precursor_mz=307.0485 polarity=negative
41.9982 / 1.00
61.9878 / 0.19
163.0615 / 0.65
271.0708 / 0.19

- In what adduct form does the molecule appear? [M+Cl]-
- Elemental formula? C9H13ClN6O2
- Any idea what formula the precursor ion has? C9H13Cl2N6O2-
- Hallmark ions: 41.9982 = cyanate
- Which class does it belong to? Organoheterocyclic compounds > Diazines > Pyrimidines and pyrimidine derivatives
- Proposed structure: N(CCCl)(N=O)C(=O)NCc1cnc(C)nc1N
- What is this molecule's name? Nimustine
- Instrument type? Orbitrap ID-X, MSn scans merged into one pseudo-MS2
- Which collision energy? stepped or merged NCE 15/20/40/60
